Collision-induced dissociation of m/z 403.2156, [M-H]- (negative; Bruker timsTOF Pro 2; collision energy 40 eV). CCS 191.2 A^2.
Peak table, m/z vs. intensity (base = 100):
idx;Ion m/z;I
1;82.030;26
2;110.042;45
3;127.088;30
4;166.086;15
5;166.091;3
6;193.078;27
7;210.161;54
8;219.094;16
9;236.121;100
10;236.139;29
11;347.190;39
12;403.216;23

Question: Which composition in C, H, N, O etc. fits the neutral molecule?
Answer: C21H29FN4O3
Question: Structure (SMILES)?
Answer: CCC(=O)N1CCCCC1C(=O)N1CCN(CC(=O)Nc2ccc(F)cc2)CC1
